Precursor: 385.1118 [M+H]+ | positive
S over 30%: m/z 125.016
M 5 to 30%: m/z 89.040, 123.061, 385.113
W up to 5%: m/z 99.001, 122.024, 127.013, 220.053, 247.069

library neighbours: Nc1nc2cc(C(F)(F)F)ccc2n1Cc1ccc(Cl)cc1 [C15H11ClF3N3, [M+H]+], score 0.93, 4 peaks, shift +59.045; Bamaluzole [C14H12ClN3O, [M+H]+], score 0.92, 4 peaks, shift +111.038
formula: C21H18ClFN2O2
fragments: 123.061 C8H8F+
smiles: Cc1cc(CNC(=O)c2ccc(=O)n(Cc3ccccc3Cl)c2)ccc1F
name: 1-[(2-chlorophenyl)methyl]-N-[(4-fluoro-3-methylphenyl)methyl]-6-oxo-1,6-dihydropyridine-3-carboxamide
instrument: Bruker timsTOF Pro 2
collision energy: 20/40/60 eV combined
ccs: 195.2
